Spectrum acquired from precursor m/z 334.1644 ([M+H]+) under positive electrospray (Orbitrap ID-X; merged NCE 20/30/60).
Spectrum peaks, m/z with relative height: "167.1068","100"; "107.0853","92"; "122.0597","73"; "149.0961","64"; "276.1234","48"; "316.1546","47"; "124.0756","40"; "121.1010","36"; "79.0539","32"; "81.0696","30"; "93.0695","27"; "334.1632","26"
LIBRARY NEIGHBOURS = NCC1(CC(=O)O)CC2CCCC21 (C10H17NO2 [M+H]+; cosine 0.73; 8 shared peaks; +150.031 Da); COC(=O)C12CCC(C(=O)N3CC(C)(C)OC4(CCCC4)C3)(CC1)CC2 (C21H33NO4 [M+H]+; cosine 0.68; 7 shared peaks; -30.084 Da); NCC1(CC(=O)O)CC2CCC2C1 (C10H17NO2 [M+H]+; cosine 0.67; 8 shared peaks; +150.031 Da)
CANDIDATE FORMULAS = C13H24ClN5O3 (+1.1 ppm), C18H23NO5 (-1.5 ppm), C14H19F4N5 (-1.6 ppm), C19H27NS2 (-4.1 ppm); 18 CHNOPSFCl formulas within 5 ppm
FORMULA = C18H23NO5
FRAGMENTS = 276.1234 C15H18NO4+, 167.1068 C10H15O2+, 149.0961 C10H13O+, 122.0597 C7H8NO+, 107.0853 C8H11+
CLASS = Benzene and substituted derivatives / Anilides
SMILES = C1C(=O)OC2(CCOC(C)(C)C2)C1C(=O)Nc1ccc(OC)cc1
